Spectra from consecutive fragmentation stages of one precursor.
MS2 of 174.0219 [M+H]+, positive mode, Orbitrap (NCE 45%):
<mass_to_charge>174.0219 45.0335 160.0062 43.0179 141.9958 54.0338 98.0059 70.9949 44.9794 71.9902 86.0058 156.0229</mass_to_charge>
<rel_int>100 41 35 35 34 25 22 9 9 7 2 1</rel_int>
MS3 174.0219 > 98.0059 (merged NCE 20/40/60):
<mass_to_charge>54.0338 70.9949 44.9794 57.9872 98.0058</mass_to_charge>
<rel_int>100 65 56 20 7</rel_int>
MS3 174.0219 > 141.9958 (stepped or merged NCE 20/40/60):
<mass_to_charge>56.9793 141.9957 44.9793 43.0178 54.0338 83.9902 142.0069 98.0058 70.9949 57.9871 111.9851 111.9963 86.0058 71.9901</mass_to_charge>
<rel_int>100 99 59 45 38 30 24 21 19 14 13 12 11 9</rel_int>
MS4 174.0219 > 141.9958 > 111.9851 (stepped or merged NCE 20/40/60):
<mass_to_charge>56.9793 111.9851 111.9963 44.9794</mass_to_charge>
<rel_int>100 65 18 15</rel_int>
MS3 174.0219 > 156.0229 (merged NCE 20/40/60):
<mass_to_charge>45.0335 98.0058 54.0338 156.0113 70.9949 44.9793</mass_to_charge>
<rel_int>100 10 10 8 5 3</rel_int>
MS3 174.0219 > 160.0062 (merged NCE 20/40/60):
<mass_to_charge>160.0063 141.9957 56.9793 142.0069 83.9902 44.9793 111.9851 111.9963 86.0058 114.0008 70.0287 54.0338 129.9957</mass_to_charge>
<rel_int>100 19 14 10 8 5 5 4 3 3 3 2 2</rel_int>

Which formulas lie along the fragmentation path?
C6H8NO3S+ -(C2H4O3)-> C4H4NS+
C6H8NO3S+ -(CH4O)-> C5H4NO2S+ -(CH2O)-> C4H2NOS+
C6H8NO3S+ -(CH2)-> C5H6NO3S+
Q: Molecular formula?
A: C6H7NO3S
Q: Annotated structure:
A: COCc1nc(C(=O)O)cs1
